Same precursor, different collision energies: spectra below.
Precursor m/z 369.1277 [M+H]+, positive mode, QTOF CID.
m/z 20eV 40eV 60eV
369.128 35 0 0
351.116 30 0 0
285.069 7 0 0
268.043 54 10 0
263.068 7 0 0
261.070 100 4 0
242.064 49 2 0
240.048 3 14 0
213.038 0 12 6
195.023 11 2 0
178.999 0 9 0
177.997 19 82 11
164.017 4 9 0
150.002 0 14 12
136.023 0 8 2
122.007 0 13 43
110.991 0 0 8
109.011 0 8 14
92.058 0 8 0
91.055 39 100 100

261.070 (C13H13N2O2S+) is most intense at low collision energy but is overtaken by 91.055 (C7H7+) at high collision energy.
Label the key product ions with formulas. 351.116 C20H19N2O2S+; 261.070 C13H13N2O2S+; 177.997 C8H4NO2S+; 150.002 C7H4NOS+; 122.007 C6H4NS+; 91.055 C7H7+
Formula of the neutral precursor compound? C20H20N2O3S
Report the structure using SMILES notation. O=C(NC1CCCC1OCc1ccccc1)c1ncoc1-c1cccs1
